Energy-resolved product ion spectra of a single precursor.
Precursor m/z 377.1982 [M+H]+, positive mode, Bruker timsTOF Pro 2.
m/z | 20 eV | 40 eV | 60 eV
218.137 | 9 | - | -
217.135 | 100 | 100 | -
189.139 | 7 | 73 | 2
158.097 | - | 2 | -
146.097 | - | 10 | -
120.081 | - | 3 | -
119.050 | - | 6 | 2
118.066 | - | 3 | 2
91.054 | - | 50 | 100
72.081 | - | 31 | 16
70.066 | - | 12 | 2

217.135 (C13H17N2O+) is most intense at low collision energy but is overtaken by 91.054 (C7H7+) at high collision energy.
1. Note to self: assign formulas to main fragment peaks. 217.135 C13H17N2O+, 189.139 C12H17N2+, 91.054 C7H7+, 72.081 C4H10N+, 70.066 C4H8N+
2. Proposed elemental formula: C22H24N4O2
3. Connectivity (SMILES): Cc1ccccc1-c1nc(CN(C)C2CCN(Cc3ccccc3)C2=O)no1
